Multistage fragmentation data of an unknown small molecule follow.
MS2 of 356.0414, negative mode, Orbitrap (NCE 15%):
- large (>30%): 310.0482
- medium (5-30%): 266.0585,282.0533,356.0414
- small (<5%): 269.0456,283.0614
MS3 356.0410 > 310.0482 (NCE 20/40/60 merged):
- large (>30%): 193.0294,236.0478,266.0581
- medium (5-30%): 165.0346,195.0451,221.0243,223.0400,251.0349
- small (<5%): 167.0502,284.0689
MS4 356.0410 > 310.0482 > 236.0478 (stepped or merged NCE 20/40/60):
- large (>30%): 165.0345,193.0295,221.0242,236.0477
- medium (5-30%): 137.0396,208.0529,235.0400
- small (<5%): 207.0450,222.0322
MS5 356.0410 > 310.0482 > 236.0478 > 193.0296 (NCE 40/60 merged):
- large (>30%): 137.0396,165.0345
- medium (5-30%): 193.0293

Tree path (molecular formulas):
C17H10NO8- -(NO2)-> C17H10O6- -(C2H2O3)-> C15H8O3- -(C2H3O)-> C13H5O2-
Question: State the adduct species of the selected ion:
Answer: [M-H]-
Question: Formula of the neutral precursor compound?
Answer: C17H11NO8
Question: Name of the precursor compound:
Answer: Aristolochic acid d
Question: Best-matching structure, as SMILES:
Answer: c1(C(=O)O)cc2c(c3c1c([N+](=O)[O-])cc1c(OC)cc(O)cc13)OCO2
Question: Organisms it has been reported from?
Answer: Aristolochia pubescens, Aristolochia mollissima, among others
